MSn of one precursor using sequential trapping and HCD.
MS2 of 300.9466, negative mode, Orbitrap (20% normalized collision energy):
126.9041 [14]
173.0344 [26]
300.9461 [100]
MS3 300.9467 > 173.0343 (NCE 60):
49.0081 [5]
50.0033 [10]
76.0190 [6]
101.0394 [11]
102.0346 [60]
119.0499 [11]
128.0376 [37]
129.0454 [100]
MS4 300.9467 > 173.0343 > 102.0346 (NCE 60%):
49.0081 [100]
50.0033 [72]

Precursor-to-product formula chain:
C9H6IN2O2- -(HI)-> C9H5N2O2- -(C2HNO2)-> C7H4N-
adduct: [M-H]-
formula: C9H7IN2O2
smiles: COC(=O)c1cc2[nH]ncc2cc1I
